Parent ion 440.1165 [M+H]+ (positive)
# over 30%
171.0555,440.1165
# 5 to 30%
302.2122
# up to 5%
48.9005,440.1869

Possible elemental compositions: C26H18ClN3O2 (+1.1 ppm), C11H21F4N7O3S2 (+2.0 ppm), C17H24Cl2F5NO2 (-2.7 ppm), C13H22FN7O5S2 (-3.6 ppm), C12H23ClN9O3PS (+4.9 ppm); 123 CHNOPSFCl formulas within 5 ppm. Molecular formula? C26H18ClN3O2. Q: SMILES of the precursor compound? O=C(Nc1ccc2ncccc2c1)C(=O)c1cn(Cc2ccc(Cl)cc2)c2ccccc12. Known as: Entasobulin. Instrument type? Orbitrap ID-X. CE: NCE 20%.
